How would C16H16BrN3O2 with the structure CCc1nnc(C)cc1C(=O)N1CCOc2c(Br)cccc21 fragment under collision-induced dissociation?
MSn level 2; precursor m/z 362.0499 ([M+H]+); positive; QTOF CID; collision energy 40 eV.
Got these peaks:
<m_z>77.0395 91.0551 93.0705 94.0530 107.0611 121.0766 122.0842 149.0714 151.0868 178.0979 226.0981 254.0931 282.1245 289.9821 334.0552 362.0505</m_z>
<i>9.7 7.1 3.9 6.6 3.4 92.5 100.0 44.2 14.5 3.6 3.6 4.1 5.0 3.5 5.1 16.2</i>
<assignment>"C6H5+" "C7H7+" "C7H9+" "C5H6N2+" "C6H7N2+" "C7H9N2+" "C7H10N2+" "C8H9N2O+" "C8H11N2O+" "C9H12N3O+" "C13H12N3O+" "C14H12N3O2+" "C16H16N3O2+" "" "C15H17BrN3O+" "C16H17BrN3O2+"</assignment>
CCS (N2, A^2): 174.7
